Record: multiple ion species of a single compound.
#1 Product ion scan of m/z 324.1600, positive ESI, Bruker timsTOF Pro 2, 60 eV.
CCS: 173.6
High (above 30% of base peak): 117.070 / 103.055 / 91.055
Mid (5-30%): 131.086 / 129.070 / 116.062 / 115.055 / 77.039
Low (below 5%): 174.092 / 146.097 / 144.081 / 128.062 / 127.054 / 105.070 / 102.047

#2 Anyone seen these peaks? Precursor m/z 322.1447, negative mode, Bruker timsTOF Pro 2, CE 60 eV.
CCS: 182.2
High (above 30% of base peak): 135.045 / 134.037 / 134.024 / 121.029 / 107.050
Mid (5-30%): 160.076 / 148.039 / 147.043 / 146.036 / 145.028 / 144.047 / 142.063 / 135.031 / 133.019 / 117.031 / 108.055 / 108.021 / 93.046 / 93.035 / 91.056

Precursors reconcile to 323.1527 from 324.1600 as [M+H]+; 323.1520 from 322.1447 as [M-H]-.
Which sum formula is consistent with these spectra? C20H21NO3
Which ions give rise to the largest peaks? from the [M+H]+ precursor, 131.086 C10H11+, 117.070 C9H9+, 115.055 C9H7+, 103.055 C8H7+, 91.055 C7H7+
Give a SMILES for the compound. O=C(N1CCOc2ccc(O)cc2C1)C1(c2ccccc2)CCC1
